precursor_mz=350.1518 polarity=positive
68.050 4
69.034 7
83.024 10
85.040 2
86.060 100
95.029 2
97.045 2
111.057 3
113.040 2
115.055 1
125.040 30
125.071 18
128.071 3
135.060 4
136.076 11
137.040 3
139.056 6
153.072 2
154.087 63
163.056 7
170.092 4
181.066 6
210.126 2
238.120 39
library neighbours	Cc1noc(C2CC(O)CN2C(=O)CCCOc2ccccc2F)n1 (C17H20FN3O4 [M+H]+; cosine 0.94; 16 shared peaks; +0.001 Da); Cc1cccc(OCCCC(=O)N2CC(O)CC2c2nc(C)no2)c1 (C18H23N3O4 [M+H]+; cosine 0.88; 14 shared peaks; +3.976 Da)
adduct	[M+H]+
formula	C17H20FN3O4
precursor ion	C17H21FN3O4+
smiles	Cc1noc(C2CC(O)CN2C(=O)CCCOc2ccc(F)cc2)n1
instrument	Bruker timsTOF Pro 2
collision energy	40 eV
ccs	182.0
